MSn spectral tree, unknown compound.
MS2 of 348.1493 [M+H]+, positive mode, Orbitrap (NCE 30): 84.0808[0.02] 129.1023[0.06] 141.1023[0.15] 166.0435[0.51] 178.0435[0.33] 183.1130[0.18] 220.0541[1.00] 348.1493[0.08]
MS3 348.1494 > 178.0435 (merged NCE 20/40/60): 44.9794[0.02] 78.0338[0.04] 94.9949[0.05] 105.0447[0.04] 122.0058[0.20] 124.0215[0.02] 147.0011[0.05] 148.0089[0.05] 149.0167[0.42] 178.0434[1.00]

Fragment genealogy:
C16H22N5O2S+ -(C8H14N2O2)-> C8H8N3S+
FORMULA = C16H21N5O2S
SMILES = CC(=O)N1CCN(C(=O)CCNc2ncnc3scc(C)c23)CC1
NAME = 1-(4-acetylpiperazin-1-yl)-3-({5-methylthieno[2,3-d]pyrimidin-4-yl}amino)propan-1-one
